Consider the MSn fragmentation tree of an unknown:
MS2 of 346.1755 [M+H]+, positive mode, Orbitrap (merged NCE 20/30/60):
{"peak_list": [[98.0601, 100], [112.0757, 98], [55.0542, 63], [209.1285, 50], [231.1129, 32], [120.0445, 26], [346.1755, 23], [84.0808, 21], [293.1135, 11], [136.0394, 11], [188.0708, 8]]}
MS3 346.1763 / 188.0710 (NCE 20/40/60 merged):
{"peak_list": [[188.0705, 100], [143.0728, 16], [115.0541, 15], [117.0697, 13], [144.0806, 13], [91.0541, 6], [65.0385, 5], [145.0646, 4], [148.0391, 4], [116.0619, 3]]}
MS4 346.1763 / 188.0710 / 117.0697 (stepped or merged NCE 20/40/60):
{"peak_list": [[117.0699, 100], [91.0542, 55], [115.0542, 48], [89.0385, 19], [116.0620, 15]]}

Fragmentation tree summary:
C18H24N3O4+, minus C7H14N2O2 gives C11H10NO2+
- Based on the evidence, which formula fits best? C18H23N3O4
- What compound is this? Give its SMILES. C1CN(C(=O)N2CCCC2)CCC1C(=O)Nc1ccc(C(=O)O)cc1
